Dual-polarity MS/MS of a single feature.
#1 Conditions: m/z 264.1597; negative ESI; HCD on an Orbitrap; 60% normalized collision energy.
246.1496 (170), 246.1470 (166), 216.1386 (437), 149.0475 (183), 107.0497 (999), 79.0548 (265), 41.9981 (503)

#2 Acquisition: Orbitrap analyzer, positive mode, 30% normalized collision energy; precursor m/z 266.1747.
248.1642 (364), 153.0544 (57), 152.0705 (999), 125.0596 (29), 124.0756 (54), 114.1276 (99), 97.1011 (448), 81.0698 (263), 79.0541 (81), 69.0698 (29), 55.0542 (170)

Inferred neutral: 265.1670 from 264.1597 as [M-H]-; 265.1674 from 266.1747 as [M+H]+
Top-ranked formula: C15H23NO3. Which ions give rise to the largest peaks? from the [M-H]- precursor, 216.1386 C14H18NO-; 149.0475 C8H7NO2-; 107.0497 C7H7O-; 79.0548 C6H7-; 41.9981 CNO-. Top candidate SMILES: CC1CCC(NC(=O)C2CC=CCC2C(=O)O)CC1.
